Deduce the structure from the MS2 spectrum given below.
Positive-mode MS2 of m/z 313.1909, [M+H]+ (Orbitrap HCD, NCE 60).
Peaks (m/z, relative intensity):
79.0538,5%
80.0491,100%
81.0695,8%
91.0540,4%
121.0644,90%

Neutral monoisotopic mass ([M+H]+): 313.1909 - 1.0073 = 312.1836 Da
A 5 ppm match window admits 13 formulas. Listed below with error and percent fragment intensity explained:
C19H24N2O2 -0.5 ppm, 100%
C14H25ClN6 +2.2 ppm, 57%
C16H25FN2O3 -4.2 ppm, 100%
C12H21FN8O +4.4 ppm, 100%
Equal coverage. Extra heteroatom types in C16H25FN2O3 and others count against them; C19H24N2O2 stands (-0.5 ppm, RDBE 9).
Annotated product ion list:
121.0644 C8H9O+, loss of C11H16N2O
91.0540 C7H7+, loss of C12H18N2O2; benzyl/tropylium
81.0695 C6H9+, loss of C13H16N2O2
80.0491 C5H6N+, loss of C14H19NO2
79.0538 C6H7+, loss of C13H18N2O2
Substructures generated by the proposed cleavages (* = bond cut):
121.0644 *C(*)c1ccc(OC)cc1
80.0491 *Cn1cccc1
79.0538 *c1ccc(*)cc1
It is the C19H24N2O2 compound drawn as COc1ccc(C2CCCCN(C(=O)Cn3cccc3)C2)cc1.
